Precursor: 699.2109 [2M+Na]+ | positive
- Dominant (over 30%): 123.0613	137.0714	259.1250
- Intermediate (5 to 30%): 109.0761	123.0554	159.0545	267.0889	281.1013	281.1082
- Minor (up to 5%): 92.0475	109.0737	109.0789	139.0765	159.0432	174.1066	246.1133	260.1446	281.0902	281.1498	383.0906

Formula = C16H19FN2O3S
Precursor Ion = C32H38F2N4NaO6S2+
Fragments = 137.0714 C7H9N2O+; 109.0761 C6H9N2+
Rdbe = 8
Groups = methoxy; aniline nitrogen; sulfonamide; benzene ring; aryl fluoride
Smiles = COc1cc(NC(C)c2ccccc2F)ccc1NS(C)(=O)=O
Instrument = Bruker timsTOF Pro 2
Collision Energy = 60 eV
Ccs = 251.9
